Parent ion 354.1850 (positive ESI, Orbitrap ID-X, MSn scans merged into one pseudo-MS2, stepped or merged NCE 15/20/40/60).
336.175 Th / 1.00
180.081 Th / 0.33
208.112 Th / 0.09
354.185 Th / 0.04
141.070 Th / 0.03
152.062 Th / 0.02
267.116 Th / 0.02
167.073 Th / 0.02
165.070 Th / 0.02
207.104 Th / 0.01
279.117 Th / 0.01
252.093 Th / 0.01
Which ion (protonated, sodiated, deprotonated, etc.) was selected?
[M+H]+
What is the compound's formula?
C25H23NO
Which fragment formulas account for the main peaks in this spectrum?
336.175 C25H22N+, 208.112 C15H14N+, 180.081 C13H10N+, 141.070 C11H9+
Resolved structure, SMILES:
OC(c1ccc2ccccc2c1)(c1ccc2ccccc2c1)C1CCCN1
Compound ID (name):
(R)-DI-2-NAPHTHYLPROLINOL
